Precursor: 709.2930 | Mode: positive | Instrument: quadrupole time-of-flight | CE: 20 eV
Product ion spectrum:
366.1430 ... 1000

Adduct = [2M+Na]+
Formula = C18H21N3O4
